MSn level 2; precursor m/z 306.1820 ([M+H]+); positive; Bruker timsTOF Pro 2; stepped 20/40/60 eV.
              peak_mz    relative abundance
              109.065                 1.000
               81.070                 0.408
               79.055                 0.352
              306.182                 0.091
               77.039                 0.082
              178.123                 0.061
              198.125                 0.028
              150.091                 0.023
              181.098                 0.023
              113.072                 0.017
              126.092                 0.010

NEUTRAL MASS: 305.1739
FORMULA: C16H23N3O3
SMILES: c1(OC2COCC2NC(=O)C(C)=C2CCC2)cnn(CC)c1
NAME: 2-cyclobutylidene-N-[(3S,4S)-4-[(1-ethyl-1H-pyrazol-4-yl)oxy]oxolan-3-yl]propanamide
